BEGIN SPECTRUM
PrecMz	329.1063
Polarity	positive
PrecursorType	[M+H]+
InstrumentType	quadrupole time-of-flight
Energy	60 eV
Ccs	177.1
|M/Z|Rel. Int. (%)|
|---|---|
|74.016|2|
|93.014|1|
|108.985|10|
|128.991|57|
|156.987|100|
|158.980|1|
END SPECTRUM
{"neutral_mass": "328.0990", "formula": "C15H18ClFN2O3", "smiles": "O=C(O)CCCN1CCN(C(=O)c2ccc(Cl)cc2F)CC1"}
